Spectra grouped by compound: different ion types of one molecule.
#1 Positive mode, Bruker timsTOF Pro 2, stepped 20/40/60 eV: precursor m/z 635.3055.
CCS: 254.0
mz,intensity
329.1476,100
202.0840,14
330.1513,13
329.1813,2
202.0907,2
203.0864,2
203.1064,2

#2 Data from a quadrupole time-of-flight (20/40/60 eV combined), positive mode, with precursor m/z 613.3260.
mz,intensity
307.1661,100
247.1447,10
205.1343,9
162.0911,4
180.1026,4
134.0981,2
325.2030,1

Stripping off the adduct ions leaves 306.1581 from 635.3055 as [2M+Na]+, 306.1594 from 613.3260 as [2M+H]+.
formula: C16H22N2O4
fragments: from the [2M+H]+ precursor, 307.1661 C16H23N2O4+; 247.1447 C14H19N2O2+; 205.1343 C12H17N2O+; 162.0911 C10H12NO+
smiles: CC(C)(C)c1ccc(C(=O)N2CCOCC2CC(=O)O)nc1
